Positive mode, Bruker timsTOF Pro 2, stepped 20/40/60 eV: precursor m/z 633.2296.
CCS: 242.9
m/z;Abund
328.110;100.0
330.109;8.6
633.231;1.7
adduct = [2M+Na]+
formula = C15H19N3O2S
